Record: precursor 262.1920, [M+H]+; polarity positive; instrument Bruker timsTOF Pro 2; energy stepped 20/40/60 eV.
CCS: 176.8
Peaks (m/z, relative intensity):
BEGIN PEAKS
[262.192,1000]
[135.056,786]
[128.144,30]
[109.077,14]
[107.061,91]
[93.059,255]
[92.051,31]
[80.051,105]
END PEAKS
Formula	C15H23N3O
Smiles	O=C(NCCCC1CCCC1)NCc1ccncc1
